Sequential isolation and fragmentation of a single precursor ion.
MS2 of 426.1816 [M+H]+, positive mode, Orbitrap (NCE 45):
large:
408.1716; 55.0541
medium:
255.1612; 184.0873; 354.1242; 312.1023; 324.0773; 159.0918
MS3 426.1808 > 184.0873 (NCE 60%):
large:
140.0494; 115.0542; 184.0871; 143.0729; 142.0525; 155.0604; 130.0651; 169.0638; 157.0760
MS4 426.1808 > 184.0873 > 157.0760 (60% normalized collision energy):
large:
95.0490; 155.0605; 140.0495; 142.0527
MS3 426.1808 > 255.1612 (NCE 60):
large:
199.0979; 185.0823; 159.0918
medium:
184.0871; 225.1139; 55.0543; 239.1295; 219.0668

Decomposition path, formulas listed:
C21H25ClN7O+ -(C10H15ClN4O)-> C11H10N3+ -(CHN)-> C10H9N2+
Q: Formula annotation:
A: C21H24ClN7O
Q: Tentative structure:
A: CC(C)(O)CNc1ncc(-c2ccnc(Nc3ccnc(Cl)c3)n2)c(CC2CC2)n1
Q: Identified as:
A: Vps34-IN-1
